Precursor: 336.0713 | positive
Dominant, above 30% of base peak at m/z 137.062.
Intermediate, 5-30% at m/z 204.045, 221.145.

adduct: [M+H]+
formula: C13H15F2NO5S
smiles: Cc1cc(S(=O)(=O)N2CCOCC2CC(=O)O)c(F)cc1F
instrument: Bruker timsTOF Pro 2
collision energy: 40 eV
ccs: 175.7
